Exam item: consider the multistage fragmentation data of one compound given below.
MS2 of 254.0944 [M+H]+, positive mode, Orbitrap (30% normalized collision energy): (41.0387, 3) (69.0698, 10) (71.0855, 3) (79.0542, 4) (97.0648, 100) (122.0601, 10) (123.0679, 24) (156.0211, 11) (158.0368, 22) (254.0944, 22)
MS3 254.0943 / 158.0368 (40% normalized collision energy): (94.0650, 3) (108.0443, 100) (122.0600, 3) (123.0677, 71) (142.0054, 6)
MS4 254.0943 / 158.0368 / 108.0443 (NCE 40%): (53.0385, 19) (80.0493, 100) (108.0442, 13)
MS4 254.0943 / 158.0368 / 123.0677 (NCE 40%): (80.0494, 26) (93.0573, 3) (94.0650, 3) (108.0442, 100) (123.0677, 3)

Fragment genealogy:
C13H17ClNO2+, minus C6H8O gives C7H9ClNO+, minus CH3Cl gives C6H6NO+
C13H17ClNO2+, minus C6H8O gives C7H9ClNO+, minus Cl gives C7H9NO+
{"formula": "C13H16ClNO2", "smiles": "COc1ccc(NC(=O)C2CC2(C)C)cc1Cl"}
